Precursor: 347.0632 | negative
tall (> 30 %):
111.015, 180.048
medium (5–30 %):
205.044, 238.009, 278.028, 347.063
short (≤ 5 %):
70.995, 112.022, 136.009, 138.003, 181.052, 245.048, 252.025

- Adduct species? [M-H]-
- Determine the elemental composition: C17H17ClN2O2S
- Exercise: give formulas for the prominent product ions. 278.028 C16H8NO2S-, 205.044 C10H9N2OS-, 180.048 C9H10NOS-, 111.015 C5H5NS-
- Compound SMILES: c1cccc(CNC(=O)c2sc(NC(=O)C3CC3)cc2C)c1Cl
- Instrument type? Bruker timsTOF Pro 2
- Which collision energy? 40 eV
- CCS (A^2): 189.9
